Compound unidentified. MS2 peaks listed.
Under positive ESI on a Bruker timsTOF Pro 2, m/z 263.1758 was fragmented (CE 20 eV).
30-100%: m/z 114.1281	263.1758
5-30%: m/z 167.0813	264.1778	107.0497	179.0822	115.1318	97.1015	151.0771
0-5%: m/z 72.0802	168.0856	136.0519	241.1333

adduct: [M+H]+
neutral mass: 262.1681
precursor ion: C15H23N2O2+
formula: C15H22N2O2
rdbe: 6
smiles: CC(C)C1(CNC(=O)NCc2cccc(O)c2)CC1
